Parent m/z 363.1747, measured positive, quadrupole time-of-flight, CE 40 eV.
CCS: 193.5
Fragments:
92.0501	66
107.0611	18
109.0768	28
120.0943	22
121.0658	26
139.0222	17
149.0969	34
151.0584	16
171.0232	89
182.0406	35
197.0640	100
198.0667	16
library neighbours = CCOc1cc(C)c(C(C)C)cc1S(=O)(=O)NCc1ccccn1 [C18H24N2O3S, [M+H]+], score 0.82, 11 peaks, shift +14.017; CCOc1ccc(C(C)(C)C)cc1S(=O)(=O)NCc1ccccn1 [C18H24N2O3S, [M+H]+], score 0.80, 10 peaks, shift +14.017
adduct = [M+H]+
formula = C19H26N2O3S
fragments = 197.0640 C10H13O2S+; 182.0406 C9H10O2S+; 151.0584 C9H11S+; 149.0969 C10H13O+; 120.0943 C9H12+; 109.0768 C6H9N2+; 107.0611 C6H7N2+; 92.0501 C6H6N+
rdbe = 8
groups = sulfonamide, benzene ring, pyridine
name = 4-methyl-5-(propan-2-yl)-2-propoxy-N-[(pyridin-2-yl)methyl]benzene-1-sulfonamide
smiles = CCCOc1cc(C)c(C(C)C)cc1S(=O)(=O)NCc1ccccn1
